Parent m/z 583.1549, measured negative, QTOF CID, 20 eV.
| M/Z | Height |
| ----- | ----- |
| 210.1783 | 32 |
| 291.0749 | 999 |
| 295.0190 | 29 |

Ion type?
[2M-H]-
Candidate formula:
C12H12N4O5
